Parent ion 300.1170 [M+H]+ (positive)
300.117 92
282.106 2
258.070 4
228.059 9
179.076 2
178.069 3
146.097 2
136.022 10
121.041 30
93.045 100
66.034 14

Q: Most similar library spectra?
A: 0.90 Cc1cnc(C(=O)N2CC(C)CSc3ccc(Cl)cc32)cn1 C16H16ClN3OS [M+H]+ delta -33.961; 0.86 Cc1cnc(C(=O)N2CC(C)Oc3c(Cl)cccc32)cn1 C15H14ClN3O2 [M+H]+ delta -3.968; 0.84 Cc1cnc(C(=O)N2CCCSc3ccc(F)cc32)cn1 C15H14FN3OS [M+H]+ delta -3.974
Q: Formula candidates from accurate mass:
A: C16H17N3OS (+1.6 ppm), C7H16F2N7O2P (+8.7 ppm), C10H17ClF3N5 (-9.1 ppm), C13H21N3OS2 (-9.6 ppm); 33 CHNOPSFCl formulas within 10 ppm
Q: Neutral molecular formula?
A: C16H17N3OS
Q: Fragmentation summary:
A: 258.070 C13H12N3OS+; 228.059 C12H10N3S+; 136.022 C7H6NS+; 121.041 C6H5N2O+; 93.045 C5H5N2+
Q: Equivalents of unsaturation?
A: 10
Q: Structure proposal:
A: c1nc(C)cnc1C(=O)N1CCC(C)Sc2ccccc21
Q: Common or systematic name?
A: 2-methyl-5-(5-methylpyrazine-2-carbonyl)-2,3,4,5-tetrahydro-1,5-benzothiazepine
Q: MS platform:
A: Bruker timsTOF Pro 2
Q: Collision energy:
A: 20/40/60 eV combined
Q: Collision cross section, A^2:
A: 164.9
